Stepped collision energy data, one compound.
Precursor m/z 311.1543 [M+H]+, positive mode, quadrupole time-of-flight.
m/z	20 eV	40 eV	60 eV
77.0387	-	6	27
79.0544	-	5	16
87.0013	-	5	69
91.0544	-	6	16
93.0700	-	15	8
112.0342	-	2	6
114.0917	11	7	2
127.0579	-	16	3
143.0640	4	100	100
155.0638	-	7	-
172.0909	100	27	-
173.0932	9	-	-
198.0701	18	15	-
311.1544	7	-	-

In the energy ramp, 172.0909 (C7H14N3S+) starts as the base peak and 143.0640 (C6H11N2S+) ends as it.
Fragments	198.0701 C8H12N3OS+; 172.0909 C7H14N3S+; 143.0640 C6H11N2S+; 114.0917 C6H12NO+; 87.0013 C2H3N2S+; 79.0544 C6H7+; 77.0387 C6H5+
Formula	C14H22N4O2S
Smiles	CC(C)(C)c1nnc(CNC(=O)NC2CC3CCC2O3)s1
